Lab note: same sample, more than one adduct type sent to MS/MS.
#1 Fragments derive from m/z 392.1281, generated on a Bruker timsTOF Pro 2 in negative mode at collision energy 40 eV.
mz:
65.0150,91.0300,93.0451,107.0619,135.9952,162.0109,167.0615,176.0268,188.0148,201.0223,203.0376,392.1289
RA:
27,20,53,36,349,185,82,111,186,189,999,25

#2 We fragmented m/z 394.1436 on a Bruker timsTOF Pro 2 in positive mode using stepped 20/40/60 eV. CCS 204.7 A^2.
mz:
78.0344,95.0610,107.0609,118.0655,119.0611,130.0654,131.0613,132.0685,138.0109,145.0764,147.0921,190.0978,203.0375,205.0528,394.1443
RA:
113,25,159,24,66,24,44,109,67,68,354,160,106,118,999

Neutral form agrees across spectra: 393.1354 from 392.1281 as [M-H]-; 393.1363 from 394.1436 as [M+H]+.
{"formula": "C21H20ClN5O", "fragments": "from the [M+H]+ precursor, 205.0528 C11H10ClN2+, 190.0978 C10H12N3O+, 147.0921 C9H11N2+, 107.0609 C6H7N2+, 78.0344 C5H4N+", "smiles": "Cc1cc(C(=O)NC2CCN(c3ccccn3)C2)nc(-c2ccc(Cl)cc2)n1"}
